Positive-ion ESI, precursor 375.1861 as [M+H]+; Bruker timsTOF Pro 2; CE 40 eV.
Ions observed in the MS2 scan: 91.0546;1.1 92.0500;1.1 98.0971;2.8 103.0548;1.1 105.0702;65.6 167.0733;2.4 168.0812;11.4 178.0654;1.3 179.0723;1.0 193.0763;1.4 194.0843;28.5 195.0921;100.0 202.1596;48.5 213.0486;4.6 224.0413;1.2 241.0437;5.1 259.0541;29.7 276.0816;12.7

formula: C19H26N4O2S
smiles: CC1CCCN(Cc2ccccc2CNc2ncccc2S(N)(=O)=O)C1
